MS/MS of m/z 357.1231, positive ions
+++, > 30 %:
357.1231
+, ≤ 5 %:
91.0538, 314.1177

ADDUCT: [M+H]+
NEUTRAL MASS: 356.1161
CANDIDATE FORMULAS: C14H17F5N2O3 (-0.3 ppm), C22H16N2O3 (-0.8 ppm), C15H21F4O3P (-1.7 ppm), C9H21ClN8O3S (+3.5 ppm), C22H19ClF2 (+4.2 ppm); 52 CHNOPSFCl formulas within 5 ppm
FORMULA: C22H16N2O3
FRAGMENTS: 91.0538 C7H7+
RDBE: 16
GROUPS: ester; benzene ring
SMILES: O=C(OCc1ccccc1)c1cccc(-c2nnc(-c3ccccc3)o2)c1
INSTRUMENT: Orbitrap ID-X
COLLISION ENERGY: NCE 20
